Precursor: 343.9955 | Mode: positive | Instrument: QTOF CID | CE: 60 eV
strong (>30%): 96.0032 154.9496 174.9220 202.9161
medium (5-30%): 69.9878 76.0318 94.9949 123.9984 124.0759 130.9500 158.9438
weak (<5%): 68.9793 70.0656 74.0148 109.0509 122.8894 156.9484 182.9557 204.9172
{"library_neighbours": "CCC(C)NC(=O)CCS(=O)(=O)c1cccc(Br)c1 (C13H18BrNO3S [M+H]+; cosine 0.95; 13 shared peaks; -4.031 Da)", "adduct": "[M+H]+", "formula": "C13H14BrNO3S", "fragments": "174.9220 C5H4BrS+; 154.9496 C6H4Br+; 96.0032 C5H4S+", "groups": "amide, sulfone, benzene ring, aryl bromide, alkyne", "smiles": "C#CCN(C)C(=O)CCS(=O)(=O)c1cccc(Br)c1"}
